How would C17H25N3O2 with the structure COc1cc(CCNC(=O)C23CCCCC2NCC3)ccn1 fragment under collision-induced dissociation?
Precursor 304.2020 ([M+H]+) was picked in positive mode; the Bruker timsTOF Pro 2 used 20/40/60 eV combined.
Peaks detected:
95.0861:71 C7H11+;104.0501:56 C7H6N+;122.0971:28 C8H12N+;124.1128:657 C8H14N+;136.0764:301 C8H10NO+;169.1342:98 C9H17N2O+;287.1772:53 C17H23N2O2+;304.2025:1000 C17H26N3O2+
CCS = 170.9
